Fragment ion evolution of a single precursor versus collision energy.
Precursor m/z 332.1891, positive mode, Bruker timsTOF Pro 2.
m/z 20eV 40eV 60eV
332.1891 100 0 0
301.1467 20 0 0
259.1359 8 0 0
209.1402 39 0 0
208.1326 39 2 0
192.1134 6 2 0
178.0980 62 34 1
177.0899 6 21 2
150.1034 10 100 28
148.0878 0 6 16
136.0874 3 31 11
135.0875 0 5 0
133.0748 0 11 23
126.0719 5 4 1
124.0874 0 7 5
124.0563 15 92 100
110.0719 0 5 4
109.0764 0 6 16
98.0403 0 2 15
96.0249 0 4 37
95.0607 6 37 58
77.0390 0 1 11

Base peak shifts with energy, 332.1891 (C17H23FN5O+) first, then 124.0563 (C7H7FN+) at the top of the ramp.
adduct: [M+H]+
formula: C17H22FN5O
smiles: c1(C2C(NC(C)c3cncc(F)c3)CCC(=O)N2C)ccnn1C
name: (5R,6R)-5-{[1-(5-fluoropyridin-3-yl)ethyl]amino}-1-methyl-6-(1-methyl-1H-pyrazol-5-yl)piperidin-2-one
